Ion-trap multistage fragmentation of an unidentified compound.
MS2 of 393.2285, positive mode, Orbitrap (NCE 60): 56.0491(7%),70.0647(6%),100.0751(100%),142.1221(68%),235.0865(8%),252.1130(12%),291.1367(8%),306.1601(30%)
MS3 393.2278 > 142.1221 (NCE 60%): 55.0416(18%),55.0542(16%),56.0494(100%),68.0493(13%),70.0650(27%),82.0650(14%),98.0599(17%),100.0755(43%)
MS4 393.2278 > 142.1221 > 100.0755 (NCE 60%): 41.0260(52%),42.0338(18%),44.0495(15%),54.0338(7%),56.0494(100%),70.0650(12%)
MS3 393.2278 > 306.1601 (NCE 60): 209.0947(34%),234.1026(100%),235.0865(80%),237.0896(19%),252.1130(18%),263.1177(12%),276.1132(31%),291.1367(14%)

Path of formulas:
C23H29N4O2+ -(C15H13N3O)-> C8H16NO+ -(C3H6)-> C5H10NO+
C23H29N4O2+ -(C4H9NO)-> C19H20N3O+
1. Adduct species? [M+H]+
2. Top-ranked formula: C23H28N4O2
3. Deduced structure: CCC(CN1CCOCC1)Nc1nc(-c2ccc(OC)cc2)nc2ccccc12
4. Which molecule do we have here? 2-(4-METHOXYPHENYL)-N-[1-(MORPHOLIN-4-YL)BUTAN-2-YL]QUINAZOLIN-4-AMINE
